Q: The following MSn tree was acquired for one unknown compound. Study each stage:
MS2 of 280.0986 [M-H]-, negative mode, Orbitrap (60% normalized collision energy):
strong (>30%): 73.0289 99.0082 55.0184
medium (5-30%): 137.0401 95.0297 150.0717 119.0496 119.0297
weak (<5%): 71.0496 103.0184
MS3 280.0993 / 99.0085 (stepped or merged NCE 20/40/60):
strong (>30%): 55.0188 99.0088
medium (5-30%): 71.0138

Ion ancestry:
C14H15FNO4-, minus C10H12FNO gives C4H3O3-
Q: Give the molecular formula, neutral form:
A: C14H16FNO4
Q: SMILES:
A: c1cc(C2CN(C(=O)CCC(=O)O)CCO2)ccc1F
